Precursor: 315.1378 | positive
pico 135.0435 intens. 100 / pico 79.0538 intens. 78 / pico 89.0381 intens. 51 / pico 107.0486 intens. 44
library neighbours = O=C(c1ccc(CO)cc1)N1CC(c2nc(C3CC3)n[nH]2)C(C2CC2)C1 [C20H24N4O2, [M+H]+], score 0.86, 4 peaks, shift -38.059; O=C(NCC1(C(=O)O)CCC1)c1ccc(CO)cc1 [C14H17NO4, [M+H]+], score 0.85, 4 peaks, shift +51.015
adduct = [M+H]+
formula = C14H22N2O4S
smiles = CCOC(=O)Cc1cccc(S(=O)(=O)NC(C)CCN)c1
instrument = Orbitrap ID-X
collision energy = 60% (normalized)
